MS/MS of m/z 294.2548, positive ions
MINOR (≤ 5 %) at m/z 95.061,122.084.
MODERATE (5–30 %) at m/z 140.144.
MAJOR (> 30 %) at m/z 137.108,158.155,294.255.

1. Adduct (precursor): [M+H]+
2. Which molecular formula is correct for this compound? C17H31N3O
3. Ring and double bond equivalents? 4
4. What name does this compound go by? 4-tert-butyl-1-[(3-tert-butyl-1H-pyrazol-4-yl)methyl]piperidin-3-ol
5. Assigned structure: CC(C)(C)c1n[nH]cc1CN1CCC(C(C)(C)C)C(O)C1
6. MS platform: Bruker timsTOF Pro 2
7. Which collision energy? 20 eV
8. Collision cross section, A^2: 177.0
